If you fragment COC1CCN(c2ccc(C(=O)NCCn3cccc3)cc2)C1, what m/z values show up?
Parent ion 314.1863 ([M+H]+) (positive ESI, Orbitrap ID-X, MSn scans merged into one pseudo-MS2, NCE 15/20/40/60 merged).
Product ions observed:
mz <- c(204.102, 176.071, 172.076, 145.089, 144.081, 143.073, 118.065, 117.070, 117.057, 115.054, 104.050, 91.054)
intensity <- c(100, 2, 10, 4, 22, 8, 4, 4, 5, 6, 3, 8)
ann <- c("C12H14NO2+", "C10H10NO2+", "C11H10NO+", "C10H11N+", "C10H10N+", "C10H9N+", "C8H8N+", "C9H9+", "C8H7N+", "C9H7+", "C7H6N+", NA)
